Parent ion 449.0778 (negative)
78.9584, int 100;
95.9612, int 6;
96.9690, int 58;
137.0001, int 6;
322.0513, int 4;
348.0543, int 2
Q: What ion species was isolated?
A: [M-H]-
Q: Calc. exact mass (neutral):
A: 450.0853
Q: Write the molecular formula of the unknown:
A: C17H16FN6O6P
Q: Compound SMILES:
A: Fc1cc(N2CC(COP(=O)(O)O)OC2=O)ccc1-c1ccc(-c2nnn(C)n2)nc1
Q: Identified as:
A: Tedizolid phosphate
Q: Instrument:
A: Orbitrap ID-X
Q: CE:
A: NCE 60
